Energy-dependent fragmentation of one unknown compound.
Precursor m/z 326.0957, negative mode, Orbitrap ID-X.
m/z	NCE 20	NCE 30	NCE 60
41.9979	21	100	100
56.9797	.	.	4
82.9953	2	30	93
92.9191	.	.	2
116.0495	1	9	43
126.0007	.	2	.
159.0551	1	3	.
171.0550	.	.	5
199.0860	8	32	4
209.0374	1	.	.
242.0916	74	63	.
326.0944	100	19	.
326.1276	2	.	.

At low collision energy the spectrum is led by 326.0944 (C17H16N3O2S-); at high energy, 41.9979 (CNO-) takes over.
adduct	[M-H]-
fragments	242.0916 C13H12N3O2-; 199.0860 C12H11N2O-; 116.0495 C8H6N-; 82.9953 C4H3S-; 41.9979 CNO-
formula	C17H17N3O2S
class	Indoles and derivatives / Indolecarboxylic acids and derivatives
name	N-{3-[(thiophen-2-ylcarbonyl)amino]propyl}-1H-indole-2-carboxamide
smiles	O=C(NCCCNC(=O)c1cccs1)c1cc2ccccc2[nH]1
